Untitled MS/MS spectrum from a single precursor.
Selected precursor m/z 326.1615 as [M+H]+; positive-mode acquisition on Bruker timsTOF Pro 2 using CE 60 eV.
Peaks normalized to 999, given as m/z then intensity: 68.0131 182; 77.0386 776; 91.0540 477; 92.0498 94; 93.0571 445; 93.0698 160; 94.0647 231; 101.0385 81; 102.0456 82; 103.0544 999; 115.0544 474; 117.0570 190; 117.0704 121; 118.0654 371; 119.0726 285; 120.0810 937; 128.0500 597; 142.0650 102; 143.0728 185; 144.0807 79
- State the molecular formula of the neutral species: C17H19N5O2
- Output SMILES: CC(NC(=O)C=C1CCC1)c1ccc(-n2cc(C(N)=O)nn2)cc1
- Identify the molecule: 1-{4-[1-(2-cyclobutylideneacetamido)ethyl]phenyl}-1H-1,2,3-triazole-4-carboxamide
